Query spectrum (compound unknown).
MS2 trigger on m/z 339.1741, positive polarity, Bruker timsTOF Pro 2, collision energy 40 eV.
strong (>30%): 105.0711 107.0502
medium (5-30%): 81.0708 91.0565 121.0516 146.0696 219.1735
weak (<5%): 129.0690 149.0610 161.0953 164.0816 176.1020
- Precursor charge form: [M+H]+
- From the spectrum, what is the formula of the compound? C17H26N2O3S
- Substructures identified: methoxy; sulfonamide; benzene ring
- Proposed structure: COc1ccccc1C1(CNS(=O)(=O)N(C)C(C)C2CC2)CC1
